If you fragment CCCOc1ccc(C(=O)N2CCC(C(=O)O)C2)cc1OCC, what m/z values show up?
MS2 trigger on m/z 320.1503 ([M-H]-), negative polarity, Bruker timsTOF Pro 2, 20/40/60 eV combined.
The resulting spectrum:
MZ	rel_int
320.1508	100
276.1605	86
222.1133	12
192.0663	23
179.1073	6
164.0351	7
163.0276	20
150.0688	10
136.0529	3
108.0209	7
107.0132	7
Collision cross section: 192.7
